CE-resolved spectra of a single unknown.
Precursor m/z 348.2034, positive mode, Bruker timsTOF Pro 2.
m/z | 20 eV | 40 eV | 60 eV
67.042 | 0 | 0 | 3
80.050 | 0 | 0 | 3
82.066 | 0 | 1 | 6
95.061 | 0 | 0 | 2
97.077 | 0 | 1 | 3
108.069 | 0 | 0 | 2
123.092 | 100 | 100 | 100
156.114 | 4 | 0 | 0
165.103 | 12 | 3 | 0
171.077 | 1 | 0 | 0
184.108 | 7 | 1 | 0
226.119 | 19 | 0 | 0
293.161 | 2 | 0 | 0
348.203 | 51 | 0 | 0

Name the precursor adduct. [M+H]+. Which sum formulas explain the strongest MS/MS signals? 226.119 C10H16N3O3+, 165.103 C9H13N2O+, 123.092 C7H11N2+. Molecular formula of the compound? C17H25N5O3. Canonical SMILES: CCc1noc(COC2CN(C(=O)CC(C)c3c(C)n[nH]c3C)C2)n1.
